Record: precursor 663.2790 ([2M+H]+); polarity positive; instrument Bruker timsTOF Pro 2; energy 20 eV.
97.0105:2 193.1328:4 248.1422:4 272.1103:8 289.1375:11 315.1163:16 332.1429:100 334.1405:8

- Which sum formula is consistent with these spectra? C17H21N3O2S
- SMILES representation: CCCC(=O)Nc1cccc(CNC(=O)NCc2cccs2)c1
